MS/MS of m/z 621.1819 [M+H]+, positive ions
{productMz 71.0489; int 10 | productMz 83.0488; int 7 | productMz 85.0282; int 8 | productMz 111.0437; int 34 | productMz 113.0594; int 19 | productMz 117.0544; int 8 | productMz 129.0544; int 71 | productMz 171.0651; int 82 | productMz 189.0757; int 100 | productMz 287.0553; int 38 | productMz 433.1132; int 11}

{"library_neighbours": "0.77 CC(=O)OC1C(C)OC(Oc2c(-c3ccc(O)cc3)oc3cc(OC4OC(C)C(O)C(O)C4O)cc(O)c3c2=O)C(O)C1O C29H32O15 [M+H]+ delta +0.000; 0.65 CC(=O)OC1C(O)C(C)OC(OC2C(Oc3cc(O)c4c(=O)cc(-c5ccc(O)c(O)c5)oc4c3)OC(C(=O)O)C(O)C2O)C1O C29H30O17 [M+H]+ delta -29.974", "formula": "C29H32O15", "np_class": "Shikimates and Phenylpropanoids / Flavonoids / Flavonols", "smiles": "CC(=O)OC1C(O)C(C)OC(Oc2c(-c3ccc(O)cc3)oc3cc(OC4OC(C)C(O)C(O)C4O)cc(O)c3c2=O)C1O", "reported_from": "Psacalium megaphyllum", "instrument": "Orbitrap ID-X", "collision_energy": "20% (normalized)"}
